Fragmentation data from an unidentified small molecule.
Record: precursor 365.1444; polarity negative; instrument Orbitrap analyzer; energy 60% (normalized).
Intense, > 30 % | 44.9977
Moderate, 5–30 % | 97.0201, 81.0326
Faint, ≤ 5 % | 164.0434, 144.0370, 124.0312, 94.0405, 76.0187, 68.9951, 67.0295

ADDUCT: [M+HCOO]-
FORMULA: C13H19F3N4O2
SMILES: CC1(C)CC(NC(=O)Nc2cnn(CC(F)(F)F)c2)CCO1
